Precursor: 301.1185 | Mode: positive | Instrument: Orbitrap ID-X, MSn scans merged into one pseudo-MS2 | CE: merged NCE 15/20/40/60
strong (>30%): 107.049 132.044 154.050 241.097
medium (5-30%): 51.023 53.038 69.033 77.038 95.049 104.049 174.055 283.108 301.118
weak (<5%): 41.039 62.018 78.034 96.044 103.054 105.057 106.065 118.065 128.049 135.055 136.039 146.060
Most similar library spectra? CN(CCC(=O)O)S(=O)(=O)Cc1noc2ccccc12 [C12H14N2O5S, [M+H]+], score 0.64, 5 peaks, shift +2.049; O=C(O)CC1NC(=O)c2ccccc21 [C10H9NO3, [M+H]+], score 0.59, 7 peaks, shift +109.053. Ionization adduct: [M+H]+. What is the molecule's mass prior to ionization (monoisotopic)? 300.1110. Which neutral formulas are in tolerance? C16H16N2O4 (+0.7 ppm), C10H22Cl2N4O2 (-2.5 ppm), C14H21O5P (-4.8 ppm); 20 CHNOPSFCl formulas within 5 ppm. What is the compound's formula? C16H16N2O4. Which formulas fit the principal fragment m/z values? 283.108 C16H15N2O3+, 241.097 C14H13N2O2+, 132.044 C8H6NO+. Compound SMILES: O=C(O)CCc1ccc(NC(=O)c2cc(C3CC3)on2)cc1.
